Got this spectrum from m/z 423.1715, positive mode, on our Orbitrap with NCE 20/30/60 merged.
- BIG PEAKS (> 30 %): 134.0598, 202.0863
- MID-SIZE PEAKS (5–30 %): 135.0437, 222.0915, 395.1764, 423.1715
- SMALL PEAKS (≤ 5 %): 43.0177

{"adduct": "[M+H-H2O]+", "formula": "C27H24N2O4", "neutral_losses": "CO (carbon monoxide) to 395.1764", "smiles": "COc1ccc(-c2nc(CN3C(=O)C(O)(c4ccc(C)cc4)c4ccccc43)c(C)o2)cc1"}
